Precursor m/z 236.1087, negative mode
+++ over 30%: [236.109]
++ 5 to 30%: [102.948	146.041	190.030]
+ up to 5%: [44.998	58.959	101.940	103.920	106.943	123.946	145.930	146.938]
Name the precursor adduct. [M-H]-. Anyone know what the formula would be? C13H16FNO2. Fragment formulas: 146.041 C9H5FN-. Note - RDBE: 6. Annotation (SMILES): O=C(O)C1CCCCN1Cc1ccc(F)cc1. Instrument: Orbitrap ID-X. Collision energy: NCE 20/45/60 merged.
